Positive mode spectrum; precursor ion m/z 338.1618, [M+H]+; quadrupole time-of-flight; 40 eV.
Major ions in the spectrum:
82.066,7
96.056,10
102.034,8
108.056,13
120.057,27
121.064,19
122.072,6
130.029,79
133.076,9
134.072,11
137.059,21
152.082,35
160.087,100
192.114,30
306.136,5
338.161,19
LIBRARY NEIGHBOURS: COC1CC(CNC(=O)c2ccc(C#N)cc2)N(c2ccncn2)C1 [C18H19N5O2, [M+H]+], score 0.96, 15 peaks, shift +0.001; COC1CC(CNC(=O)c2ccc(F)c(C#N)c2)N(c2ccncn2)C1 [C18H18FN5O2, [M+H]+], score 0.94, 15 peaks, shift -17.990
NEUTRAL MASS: 337.1539
CANDIDATE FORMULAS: C12H24ClF4N3O (+0.4 ppm), C18H19N5O2 (+1.9 ppm), C16H24N3O3P (-3.0 ppm), C10H23N7O4S (+3.9 ppm), C12H23F4NO5 (+9.8 ppm); 38 CHNOPSFCl formulas within 10 ppm
FORMULA: C18H19N5O2
PRECURSOR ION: C18H20N5O2+
FRAGMENTS: 160.087 C9H10N3+; 152.082 C7H10N3O+; 130.029 C8H4NO+
SMILES: COC1CC(CNC(=O)c2cccc(C#N)c2)N(c2ccncn2)C1
